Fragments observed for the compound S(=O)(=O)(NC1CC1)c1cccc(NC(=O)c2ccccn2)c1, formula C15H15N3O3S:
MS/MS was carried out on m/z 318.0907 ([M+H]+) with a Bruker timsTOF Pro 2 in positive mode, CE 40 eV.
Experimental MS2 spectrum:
**> 30 %** 78.035 [C5H4N+]; 142.066; 170.061
**5–30 %** 106.029 [C6H4NO+]; 115.055; 127.055; 169.076 [C11H9N2+]; 180.069; 197.071 [C12H9N2O+]; 227.028
**≤ 5 %** 92.051 [C6H6N+]; 140.017 [C6H6NOS+]; 300.080 [C15H14N3O2S+]
